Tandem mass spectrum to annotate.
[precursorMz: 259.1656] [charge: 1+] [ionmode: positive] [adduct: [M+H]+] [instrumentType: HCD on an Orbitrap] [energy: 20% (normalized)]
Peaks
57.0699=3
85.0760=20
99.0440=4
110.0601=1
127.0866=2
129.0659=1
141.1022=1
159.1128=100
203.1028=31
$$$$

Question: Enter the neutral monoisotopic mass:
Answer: 258.1580
Question: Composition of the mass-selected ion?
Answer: C12H23N2O4+
Question: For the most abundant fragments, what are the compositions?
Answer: 203.1028 C8H15N2O4+, 159.1128 C7H15N2O2+, 99.0440 C5H7O2+, 85.0760 C4H9N2+, 57.0699 C4H9+
Question: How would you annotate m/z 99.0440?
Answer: C5H7O2+
Question: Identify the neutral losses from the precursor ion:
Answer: C4H8 (butene) to 203.1028, C5H8O2 (C5H8O2 (Boc group as isobutene + CO2)) to 159.1128
Question: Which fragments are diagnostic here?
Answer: 57.0699 = butyl cation
Question: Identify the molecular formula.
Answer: C12H22N2O4
Question: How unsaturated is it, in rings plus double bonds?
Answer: 3
Question: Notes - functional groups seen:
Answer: ester; methoxy; secondary amine; carbamate; piperazine
Question: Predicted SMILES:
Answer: C(C(=O)OC)C1CNCCN1C(=O)OC(C)(C)C
